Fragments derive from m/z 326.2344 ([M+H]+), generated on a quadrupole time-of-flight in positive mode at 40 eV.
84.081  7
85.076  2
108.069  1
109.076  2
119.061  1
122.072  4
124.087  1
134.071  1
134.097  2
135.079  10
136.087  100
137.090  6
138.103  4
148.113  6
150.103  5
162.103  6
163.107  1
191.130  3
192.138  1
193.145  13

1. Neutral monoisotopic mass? 325.2266
2. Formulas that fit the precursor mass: C19H27N5 (+1.5 ppm), C13H29F2N5O2 (-5.6 ppm), C13H32ClN5O2 (+8.2 ppm); 14 CHNOPSFCl formulas within 10 ppm
3. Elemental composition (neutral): C19H27N5
4. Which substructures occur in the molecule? tertiary amine; aniline nitrogen; benzene ring; piperazine; pyrimidine
5. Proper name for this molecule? N-ethyl-2-methyl-N-{[2-(4-methylpiperazin-1-yl)pyrimidin-5-yl]methyl}aniline
6. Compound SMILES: CCN(Cc1cnc(N2CCN(C)CC2)nc1)c1ccccc1C
